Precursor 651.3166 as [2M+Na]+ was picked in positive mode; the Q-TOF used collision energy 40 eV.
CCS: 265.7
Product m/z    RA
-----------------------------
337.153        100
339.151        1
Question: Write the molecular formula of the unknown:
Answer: C18H22N2O3
Question: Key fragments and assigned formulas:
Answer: 337.153 C18H22N2NaO3+
